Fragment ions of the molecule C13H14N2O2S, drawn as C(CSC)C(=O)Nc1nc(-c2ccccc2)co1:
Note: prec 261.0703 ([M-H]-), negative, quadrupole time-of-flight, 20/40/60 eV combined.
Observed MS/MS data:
116.050(13) "C8H6N-"
158.048(14) "C9H6N2O-"
159.056(100) "C9H7N2O-"
169.077(2) "C11H9N2-"
185.036(3) "C10H5N2O2-"
213.068(47) "C12H9N2O2-"
261.072(43) "C13H13N2O2S-"
Collision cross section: 165.2
